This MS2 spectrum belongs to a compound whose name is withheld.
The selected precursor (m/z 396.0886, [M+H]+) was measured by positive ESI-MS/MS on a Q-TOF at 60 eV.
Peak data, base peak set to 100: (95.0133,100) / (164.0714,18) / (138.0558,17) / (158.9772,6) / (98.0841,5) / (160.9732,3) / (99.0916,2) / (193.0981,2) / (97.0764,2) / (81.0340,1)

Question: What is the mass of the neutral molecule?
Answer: 395.0803
Question: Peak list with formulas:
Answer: 164.0714 C9H10NO2+; 158.9772 C7H5Cl2+; 138.0558 C7H8NO2+; 98.0841 C5H10N2+; 95.0133 C5H3O2+
Question: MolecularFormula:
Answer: C18H19Cl2N3O3
Question: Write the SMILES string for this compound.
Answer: O=C(CN1CCN(C(=O)c2ccco2)CC1)NCc1ccc(Cl)cc1Cl
Question: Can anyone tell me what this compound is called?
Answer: N-[(2,4-dichlorophenyl)methyl]-2-[4-(furan-2-carbonyl)piperazin-1-yl]acetamide
